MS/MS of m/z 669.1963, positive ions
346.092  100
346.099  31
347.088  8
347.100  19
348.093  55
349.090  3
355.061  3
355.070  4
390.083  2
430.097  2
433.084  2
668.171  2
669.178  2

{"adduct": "[2M+Na]+", "neutral_mass": "323.1037", "formula": "C15H18ClN3O3", "instrument": "Bruker timsTOF Pro 2", "collision_energy": "20 eV", "ccs": "238.4"}
